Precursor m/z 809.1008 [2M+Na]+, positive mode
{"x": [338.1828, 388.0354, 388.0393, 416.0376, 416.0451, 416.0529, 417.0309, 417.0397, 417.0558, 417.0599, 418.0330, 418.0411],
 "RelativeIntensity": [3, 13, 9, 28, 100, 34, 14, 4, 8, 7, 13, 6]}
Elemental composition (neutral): C15H15N5O4S2
Which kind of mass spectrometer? Bruker timsTOF Pro 2
CE: 20 eV
Collision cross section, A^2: 257.0
